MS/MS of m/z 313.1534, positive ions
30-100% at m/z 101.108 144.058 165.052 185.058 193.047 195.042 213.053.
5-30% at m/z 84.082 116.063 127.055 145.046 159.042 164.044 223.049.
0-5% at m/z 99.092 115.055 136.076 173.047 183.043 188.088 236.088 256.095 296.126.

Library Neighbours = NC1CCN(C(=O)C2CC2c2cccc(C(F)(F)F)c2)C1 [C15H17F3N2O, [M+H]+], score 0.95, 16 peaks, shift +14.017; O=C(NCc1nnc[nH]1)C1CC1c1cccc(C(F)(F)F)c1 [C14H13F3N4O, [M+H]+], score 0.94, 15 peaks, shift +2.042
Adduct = [M+H]+
Formula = C16H19F3N2O
Fragments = 213.053 C11H8F3O+, 195.042 C11H6F3+, 193.047 C11H7F2O+, 144.058 C10H8O+, 101.108 C5H13N2+
Rdbe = 7
Smiles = CC1CNCCN1C(=O)C1CC1c1cccc(C(F)(F)F)c1
Instrument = Bruker timsTOF Pro 2
Collision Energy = 40 eV
